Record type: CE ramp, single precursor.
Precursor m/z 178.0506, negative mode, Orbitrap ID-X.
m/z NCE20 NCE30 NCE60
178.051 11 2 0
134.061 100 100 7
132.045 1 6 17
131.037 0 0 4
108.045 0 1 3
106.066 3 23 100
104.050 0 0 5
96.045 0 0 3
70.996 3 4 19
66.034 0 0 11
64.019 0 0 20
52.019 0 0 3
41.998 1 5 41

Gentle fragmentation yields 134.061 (C8H8NO-) as the main ion, while stronger fragmentation makes 106.066 (C7H8N-) the main ion.
1. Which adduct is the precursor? [M-H]-
2. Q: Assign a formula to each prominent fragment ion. 134.061 C8H8NO-; 132.045 C8H6NO-; 106.066 C7H8N-; 66.034 C4H4N-; 64.019 C4H2N-; 41.998 CNO-
3. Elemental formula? C9H9NO3
4. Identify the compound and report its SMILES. O=C(O)c1cc(C2CC2)[nH]c(=O)c1
